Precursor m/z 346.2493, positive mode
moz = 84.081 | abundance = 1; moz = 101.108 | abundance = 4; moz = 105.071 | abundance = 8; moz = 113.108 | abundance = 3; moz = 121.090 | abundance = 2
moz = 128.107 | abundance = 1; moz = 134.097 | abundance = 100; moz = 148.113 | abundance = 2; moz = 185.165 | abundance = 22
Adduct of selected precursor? [M+H]+. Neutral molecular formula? C20H31N3O2. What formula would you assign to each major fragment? 185.165 C10H21N2O+; 134.097 C9H12N+; 113.108 C6H13N2+; 105.071 C8H9+; 101.108 C5H13N2+. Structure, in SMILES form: Cc1cccc(C)c1NCC(=O)N1CCCN(C2CCOCC2)CC1. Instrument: Bruker timsTOF Pro 2. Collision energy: 40 eV. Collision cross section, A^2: 176.5.
